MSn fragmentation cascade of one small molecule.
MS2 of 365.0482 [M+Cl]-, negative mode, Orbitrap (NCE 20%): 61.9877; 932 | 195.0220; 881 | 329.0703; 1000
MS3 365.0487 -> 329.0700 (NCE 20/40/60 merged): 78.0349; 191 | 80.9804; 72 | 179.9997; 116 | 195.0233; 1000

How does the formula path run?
C15H14ClN4O3S- -(ClH)-> C15H13N4O3S-
Molecular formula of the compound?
C15H14N4O3S
Resolved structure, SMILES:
Cn1c(=O)c2cc(C(=O)NCc3cccnc3)sc2n(C)c1=O
